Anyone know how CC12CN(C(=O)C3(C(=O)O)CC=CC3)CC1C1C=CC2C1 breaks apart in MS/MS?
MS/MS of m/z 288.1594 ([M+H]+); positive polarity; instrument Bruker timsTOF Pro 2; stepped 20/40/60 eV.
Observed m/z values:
strong (>30%): 288.1602 [C17H22NO3+] 176.1078 [C11H14NO+] 270.1497 [C17H20NO2+] 96.0449 [C5H6NO+]
medium (5-30%): 150.1285 [C10H16N+] 91.0549 [C7H7+] 105.0705 [C8H9+] 204.1028 [C12H14NO2+] 119.0860 [C9H11+] 82.0661 [C5H8N+] 111.0448 [C6H7O2+] 93.0706 [C7H9+]
Collision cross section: 163.5
